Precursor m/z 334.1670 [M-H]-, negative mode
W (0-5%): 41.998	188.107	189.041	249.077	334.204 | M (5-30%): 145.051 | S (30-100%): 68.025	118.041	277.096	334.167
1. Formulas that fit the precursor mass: C19H29NS2 (+0.4 ppm), C19H21N5O (-1.0 ppm), C13H26ClF4N3 (-2.6 ppm), C16H30FNOS2 (-3.0 ppm), C16H22FN5O2 (-4.4 ppm); 12 CHNOPSFCl formulas within 5 ppm
2. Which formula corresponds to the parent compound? C19H21N5O
3. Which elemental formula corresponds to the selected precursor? C19H20N5O-
4. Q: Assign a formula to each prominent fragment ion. 277.096 C15H11N5O-; 145.051 C7H5N4-; 68.025 C2H2N3-
5. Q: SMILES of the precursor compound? CC(C)(C)C(NC(=O)c1ccnc(-n2cncn2)c1)c1ccccc1
6. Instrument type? Orbitrap ID-X
7. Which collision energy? NCE 20/30/60 merged
